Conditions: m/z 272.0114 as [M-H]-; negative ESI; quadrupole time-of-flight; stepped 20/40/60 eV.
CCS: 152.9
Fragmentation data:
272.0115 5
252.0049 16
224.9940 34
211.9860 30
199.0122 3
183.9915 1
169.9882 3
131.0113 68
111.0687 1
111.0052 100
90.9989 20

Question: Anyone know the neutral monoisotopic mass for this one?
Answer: 273.0184
Question: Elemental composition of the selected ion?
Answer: C10H5F3N3OS-
Question: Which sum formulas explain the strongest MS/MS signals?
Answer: 252.0049 C10H4F2N3OS-, 224.9940 C9H3F2N2OS-, 131.0113 C6H2F3-, 111.0052 C6HF2-, 90.9989 C6F-
Question: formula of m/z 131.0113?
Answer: C6H2F3-
Question: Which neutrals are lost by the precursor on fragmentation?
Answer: FH (hydrogen fluoride) to 252.0049
Question: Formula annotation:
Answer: C10H6F3N3OS
Question: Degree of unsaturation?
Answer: 8
Question: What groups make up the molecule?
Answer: amide, benzene ring, aryl fluoride
Question: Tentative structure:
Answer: Cc1nsc(NC(=O)c2c(F)cc(F)cc2F)n1
